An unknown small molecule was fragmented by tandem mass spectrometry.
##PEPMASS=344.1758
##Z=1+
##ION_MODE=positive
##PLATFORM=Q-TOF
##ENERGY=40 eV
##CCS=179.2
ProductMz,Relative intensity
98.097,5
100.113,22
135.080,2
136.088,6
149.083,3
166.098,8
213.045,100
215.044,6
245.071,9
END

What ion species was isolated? [M+H]+. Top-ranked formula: C14H25N5O3S. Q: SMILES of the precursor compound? COCc1nc2n(n1)CCCC2NS(=O)(=O)N1CCCCCC1.
